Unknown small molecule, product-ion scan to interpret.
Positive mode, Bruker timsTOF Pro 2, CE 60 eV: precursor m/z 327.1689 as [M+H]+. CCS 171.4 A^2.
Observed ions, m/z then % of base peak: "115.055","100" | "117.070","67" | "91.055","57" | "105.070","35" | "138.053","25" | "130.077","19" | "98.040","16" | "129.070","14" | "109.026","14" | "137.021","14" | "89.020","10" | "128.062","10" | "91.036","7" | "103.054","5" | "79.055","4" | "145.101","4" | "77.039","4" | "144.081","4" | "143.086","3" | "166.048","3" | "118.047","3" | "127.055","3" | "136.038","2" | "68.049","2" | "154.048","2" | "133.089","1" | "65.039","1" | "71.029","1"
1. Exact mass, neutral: 326.1606
2. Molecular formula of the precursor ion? C17H22F3N2O+
3. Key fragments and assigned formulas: 138.053 C5H7F3N+; 130.077 C10H10+; 129.070 C10H9+; 117.070 C9H9+; 115.055 C9H7+; 105.070 C8H9+; 98.040 C5H5FN+; 91.055 C7H7+
4. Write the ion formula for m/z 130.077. C10H10+
5. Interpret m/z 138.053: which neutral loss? C12H15NO
6. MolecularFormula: C17H21F3N2O
7. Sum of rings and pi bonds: 7
8. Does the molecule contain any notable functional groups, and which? amide; secondary amine; benzene ring; pyrrolidine; trifluoromethyl
9. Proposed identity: (3S,4S)-N-{[1-(2-methylphenyl)cyclopropyl]methyl}-4-(trifluoromethyl)pyrrolidine-3-carboxamide
10. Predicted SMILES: c1cccc(C2(CNC(=O)C3CNCC3C(F)(F)F)CC2)c1C
